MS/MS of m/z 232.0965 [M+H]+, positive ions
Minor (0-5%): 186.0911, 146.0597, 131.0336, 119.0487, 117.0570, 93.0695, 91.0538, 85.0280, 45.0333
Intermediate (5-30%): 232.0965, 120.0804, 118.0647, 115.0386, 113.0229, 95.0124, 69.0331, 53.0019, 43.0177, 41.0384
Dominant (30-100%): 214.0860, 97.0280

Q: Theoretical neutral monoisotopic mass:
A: 231.0895
Q: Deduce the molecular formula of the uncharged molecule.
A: C13H13NO3
Q: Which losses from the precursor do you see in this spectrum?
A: H2O (water) to 214.0860
Q: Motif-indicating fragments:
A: 91.0538 = benzyl/tropylium
Q: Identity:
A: 1-(isoindoline-2-carbonyl)cyclopropanecarboxylic acid
Q: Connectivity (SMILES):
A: c12ccccc1CN(C(=O)C1(C(=O)O)CC1)C2
Q: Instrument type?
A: Orbitrap ID-X
Q: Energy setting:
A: NCE 20/30/60 merged
